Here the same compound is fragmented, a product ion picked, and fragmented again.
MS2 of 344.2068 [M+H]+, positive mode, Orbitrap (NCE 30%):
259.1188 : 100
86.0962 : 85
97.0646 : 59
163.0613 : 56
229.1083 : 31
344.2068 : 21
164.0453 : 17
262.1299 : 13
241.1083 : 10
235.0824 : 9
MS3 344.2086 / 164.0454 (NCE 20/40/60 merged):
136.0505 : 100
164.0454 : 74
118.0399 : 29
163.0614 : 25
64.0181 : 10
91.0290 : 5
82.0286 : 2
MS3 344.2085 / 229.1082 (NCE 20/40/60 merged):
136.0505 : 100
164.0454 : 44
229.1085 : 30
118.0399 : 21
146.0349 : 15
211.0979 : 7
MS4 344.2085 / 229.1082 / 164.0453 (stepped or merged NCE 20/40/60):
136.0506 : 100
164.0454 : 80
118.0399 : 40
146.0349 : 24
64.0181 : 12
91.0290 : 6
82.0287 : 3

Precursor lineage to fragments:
C18H26N5O2+, minus C6H13NO gives C12H13N4O+
MolecularFormula: C18H25N5O2. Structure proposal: c1cc(C(=O)NCC2(N3CCCCC3)CCOCC2)nc2nc[nH]c12. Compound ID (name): N-{[4-(piperidin-1-yl)oxan-4-yl]methyl}-3H-imidazo[4,5-b]pyridine-5-carboxamide.
